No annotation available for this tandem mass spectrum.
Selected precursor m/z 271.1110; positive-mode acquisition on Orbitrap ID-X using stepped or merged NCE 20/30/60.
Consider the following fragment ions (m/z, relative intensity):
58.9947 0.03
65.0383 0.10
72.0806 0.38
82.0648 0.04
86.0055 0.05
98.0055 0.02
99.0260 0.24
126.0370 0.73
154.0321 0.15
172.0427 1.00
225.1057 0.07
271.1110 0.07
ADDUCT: [M+H]+
NEUTRAL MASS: 270.1038
FORMULA: C12H18N2O3S
RDBE: 5
GROUPS: carboxylic acid, amide, thiazole
SMILES: CCCN(CC(=O)O)C(=O)c1ncsc1C(C)C
